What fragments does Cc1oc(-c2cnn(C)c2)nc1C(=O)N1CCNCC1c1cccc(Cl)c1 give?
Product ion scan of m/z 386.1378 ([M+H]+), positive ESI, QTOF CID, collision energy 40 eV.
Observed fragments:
120.056; 22 "C6H6N3+"
147.067; 5 "C7H7N4+"
148.051; 5 "C7H6N3O+"
162.067; 23 "C8H8N3O+"
180.058; 5 "C10H11ClN+"
189.078; 84 "C9H9N4O+"
190.064; 85
233.104; 100
Collision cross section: 195.8
